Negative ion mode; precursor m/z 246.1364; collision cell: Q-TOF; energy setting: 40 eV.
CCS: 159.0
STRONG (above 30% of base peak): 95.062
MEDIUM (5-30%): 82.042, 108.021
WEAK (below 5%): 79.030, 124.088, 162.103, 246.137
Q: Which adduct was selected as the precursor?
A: [M-H]-
Q: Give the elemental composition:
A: C12H17N5O
Q: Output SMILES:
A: CCCn1nccc1NC(=O)c1n[nH]c(C)c1C
Q: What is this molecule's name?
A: 4,5-dimethyl-N-(1-propyl-1H-pyrazol-5-yl)-1H-pyrazole-3-carboxamide
